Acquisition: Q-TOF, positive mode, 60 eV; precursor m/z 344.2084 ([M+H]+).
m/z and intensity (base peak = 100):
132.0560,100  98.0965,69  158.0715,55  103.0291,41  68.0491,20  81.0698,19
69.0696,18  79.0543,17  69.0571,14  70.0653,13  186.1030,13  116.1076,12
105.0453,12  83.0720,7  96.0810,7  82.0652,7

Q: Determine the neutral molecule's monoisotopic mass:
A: 343.2008
Q: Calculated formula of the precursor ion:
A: C18H26N5O2+
Q: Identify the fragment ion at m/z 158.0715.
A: C9H8N3+
Q: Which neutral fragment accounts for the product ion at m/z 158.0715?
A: C9H18N2O2
Q: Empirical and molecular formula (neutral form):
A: C18H25N5O2
Q: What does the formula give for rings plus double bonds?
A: 9
Q: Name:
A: N-[1-(5-cyanopyridin-2-yl)piperidin-4-yl]-3-(1-hydroxyethyl)pyrrolidine-1-carboxamide
Q: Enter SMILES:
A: n1cc(C#N)ccc1N1CCC(NC(=O)N2CCC(C(C)O)C2)CC1
